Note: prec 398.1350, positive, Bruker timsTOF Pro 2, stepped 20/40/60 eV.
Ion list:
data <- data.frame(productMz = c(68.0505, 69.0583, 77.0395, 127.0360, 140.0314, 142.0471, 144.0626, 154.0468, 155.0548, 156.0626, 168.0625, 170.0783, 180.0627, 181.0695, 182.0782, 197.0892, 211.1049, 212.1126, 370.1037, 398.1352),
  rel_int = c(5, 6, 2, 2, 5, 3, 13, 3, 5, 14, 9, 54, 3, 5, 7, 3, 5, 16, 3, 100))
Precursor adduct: [M+H]+
Neutral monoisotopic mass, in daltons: 397.1272
Which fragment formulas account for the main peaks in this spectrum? 182.0782 C10H10F2N+; 170.0783 C9H10F2N+; 168.0625 C9H8F2N+; 156.0626 C8H8F2N+; 144.0626 C7H8F2N+
Label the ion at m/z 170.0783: C9H10F2N+
Which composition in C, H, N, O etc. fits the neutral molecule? C18H21F2N3O3S
What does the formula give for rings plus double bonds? 9
Notes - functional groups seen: aniline nitrogen, sulfonamide, benzene ring, pyridine, aryl fluoride
Compound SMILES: CCOc1ccc(S(=O)(=O)N2CCCN(c3ccc(F)c(F)c3)CC2)cn1
